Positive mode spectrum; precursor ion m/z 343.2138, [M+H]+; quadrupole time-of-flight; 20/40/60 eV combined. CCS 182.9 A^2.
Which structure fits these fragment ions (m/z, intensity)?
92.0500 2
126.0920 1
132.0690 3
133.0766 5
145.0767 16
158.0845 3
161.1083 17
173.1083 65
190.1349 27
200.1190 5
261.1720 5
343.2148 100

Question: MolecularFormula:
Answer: C19H26N4O2
Question: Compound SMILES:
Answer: CCn1c(CCNC(=O)C(C)NC(=O)C2CCC2)nc2ccccc21
